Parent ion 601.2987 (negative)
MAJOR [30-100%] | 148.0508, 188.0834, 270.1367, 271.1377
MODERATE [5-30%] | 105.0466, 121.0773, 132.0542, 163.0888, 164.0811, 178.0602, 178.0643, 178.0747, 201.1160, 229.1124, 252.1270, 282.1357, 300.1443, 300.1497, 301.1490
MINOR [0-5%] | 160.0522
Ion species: [2M-H]-
What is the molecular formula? C15H19N5O2
Total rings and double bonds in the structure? 9
Structural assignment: CCc1nnc(C)cc1C(=O)NC1CCOC1c1ccn[nH]1
Give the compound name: 3-ethyl-6-methyl-N-[(2S,3S)-2-(1H-pyrazol-5-yl)oxolan-3-yl]pyridazine-4-carboxamide
Which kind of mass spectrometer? Bruker timsTOF Pro 2
CE: 60 eV
Collision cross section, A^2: 237.1
